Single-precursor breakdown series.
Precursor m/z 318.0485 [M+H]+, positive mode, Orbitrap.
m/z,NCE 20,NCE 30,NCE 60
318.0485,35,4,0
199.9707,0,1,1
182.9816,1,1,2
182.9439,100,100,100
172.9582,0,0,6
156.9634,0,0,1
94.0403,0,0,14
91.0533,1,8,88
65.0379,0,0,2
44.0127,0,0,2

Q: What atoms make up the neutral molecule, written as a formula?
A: C16H16BrNO
Q: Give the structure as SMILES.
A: c1(Br)ccccc1C(=O)NCCCc1ccccc1
